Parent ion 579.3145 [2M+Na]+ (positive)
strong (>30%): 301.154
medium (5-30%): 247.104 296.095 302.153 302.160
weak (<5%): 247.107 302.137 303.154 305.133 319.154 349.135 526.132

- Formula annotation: C15H22N2O3
- Groups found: methoxy, urea, benzene ring, morpholine
- Structural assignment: C(C)C1CN(C(=O)NCc2cccc(OC)c2)CCO1
- Chemical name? 2-ethyl-N-[(3-methoxyphenyl)methyl]morpholine-4-carboxamide
- Instrument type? Bruker timsTOF Pro 2
- Energy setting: 40 eV
- CCS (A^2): 235.1
